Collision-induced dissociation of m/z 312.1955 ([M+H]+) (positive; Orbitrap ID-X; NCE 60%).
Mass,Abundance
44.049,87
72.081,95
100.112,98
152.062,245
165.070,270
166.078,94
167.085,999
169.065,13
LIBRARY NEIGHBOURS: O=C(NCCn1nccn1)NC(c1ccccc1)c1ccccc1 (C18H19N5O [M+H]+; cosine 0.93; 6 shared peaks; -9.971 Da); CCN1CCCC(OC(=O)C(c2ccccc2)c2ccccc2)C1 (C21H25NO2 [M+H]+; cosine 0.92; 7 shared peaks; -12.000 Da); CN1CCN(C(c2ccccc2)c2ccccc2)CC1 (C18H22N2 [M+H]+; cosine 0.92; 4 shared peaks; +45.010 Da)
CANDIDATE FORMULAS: C20H25NO2 (-1.0 ppm), C15H26ClN5 (+1.8 ppm), C15H25F4NO (+3.2 ppm), C15H28F3NS (-4.0 ppm), C17H26FNO3 (-4.7 ppm); 12 CHNOPSFCl formulas within 5 ppm
FORMULA: C20H25NO2
CLASS: Diphenylmethanes
GROUPS: ester, tertiary amine, benzene ring
SMILES: C(=O)(OCCN(CC)CC)C(c1ccccc1)c1ccccc1
NAME: adiphenine
